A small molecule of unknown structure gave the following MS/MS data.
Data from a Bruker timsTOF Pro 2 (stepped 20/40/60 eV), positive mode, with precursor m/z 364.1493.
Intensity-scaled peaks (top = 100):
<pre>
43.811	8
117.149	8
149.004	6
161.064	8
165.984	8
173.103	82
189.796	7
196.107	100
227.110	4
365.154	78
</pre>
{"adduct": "[M+Na]+", "neutral_mass": "341.1600", "precursor_ion": "C16H19N7NaO2+", "fragments": "196.107 C9H14N3O2+", "formula": "C16H19N7O2", "rdbe": "11", "groups": "tertiary amine, benzene ring, morpholine", "smiles": "n1nc(CN2CC(C)OC(c3nc(C)no3)C2)n(-c2ccccc2)n1"}
